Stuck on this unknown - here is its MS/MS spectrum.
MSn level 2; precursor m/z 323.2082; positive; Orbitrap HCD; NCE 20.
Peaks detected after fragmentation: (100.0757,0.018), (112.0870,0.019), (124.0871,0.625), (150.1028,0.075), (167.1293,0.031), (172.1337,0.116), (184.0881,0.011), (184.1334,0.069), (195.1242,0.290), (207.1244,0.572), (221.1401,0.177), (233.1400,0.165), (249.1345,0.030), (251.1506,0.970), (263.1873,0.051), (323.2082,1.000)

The [M+H]+ assignment implies a neutral mass of 323.2082 - 1.0073 = 322.2009 Da.
Within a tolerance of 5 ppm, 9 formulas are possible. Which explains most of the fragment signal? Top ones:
C9H26N10OS -0.8 ppm, 55%
C16H26N4O3 +1.3 ppm, 100%
C16H34O2S2 +2.8 ppm, 70%
C10H27N8O2P +4.5 ppm, 71%
Record: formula C16H26N4O3; mass accuracy +1.3 ppm; RDBE 6; chosen by fragment support.
Sub-formulas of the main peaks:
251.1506 C12H19N4O2+, loss of C4H8O
233.1400 C12H17N4O+, loss of C4H10O2
221.1401 C11H17N4O+, loss of C5H10O2
207.1244 C10H15N4O+, loss of C6H12O2
195.1242 C9H15N4O+, loss of C7H12O2
172.1337 C9H18NO2+, loss of C7H9N3O
124.0871 C6H10N3+, loss of C10H17NO3
Identified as Cc1cc(N2CCC(N3CC(CO)OC(C)(C)C3)C2=O)n(C)n1 (molecular formula C16H26N4O3).
